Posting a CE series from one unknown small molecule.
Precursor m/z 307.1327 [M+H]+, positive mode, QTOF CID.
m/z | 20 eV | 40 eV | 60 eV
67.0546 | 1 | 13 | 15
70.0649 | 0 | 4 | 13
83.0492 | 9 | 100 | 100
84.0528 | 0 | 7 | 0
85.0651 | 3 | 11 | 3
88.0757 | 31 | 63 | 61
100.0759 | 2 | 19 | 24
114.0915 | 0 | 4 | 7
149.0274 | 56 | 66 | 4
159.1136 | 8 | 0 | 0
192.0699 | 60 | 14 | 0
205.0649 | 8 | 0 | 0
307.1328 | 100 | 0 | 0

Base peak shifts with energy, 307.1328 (C12H23N2O5S+) first, then 83.0492 (C5H7O+) at the top of the ramp.
Fragments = 192.0699 C7H14NO3S+, 149.0274 C5H9O3S+, 100.0759 C5H10NO+, 88.0757 C4H10NO+, 85.0651 C5H9O+, 83.0492 C5H7O+, 70.0649 C4H8N+, 67.0546 C5H7+
Formula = C12H22N2O5S
Smiles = CC(NS(=O)(=O)CC1CCOC1)C(=O)N1CCOCC1
